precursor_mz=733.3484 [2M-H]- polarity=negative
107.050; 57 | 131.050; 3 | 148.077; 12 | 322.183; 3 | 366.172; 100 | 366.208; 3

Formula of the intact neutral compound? C22H25NO4
Any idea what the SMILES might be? Cc1ccc(OC2CCN(C(=O)CCc3ccc(C(=O)O)cc3)CC2)cc1
MS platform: Bruker timsTOF Pro 2
Collision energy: 60 eV
Collision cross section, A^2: 261.7
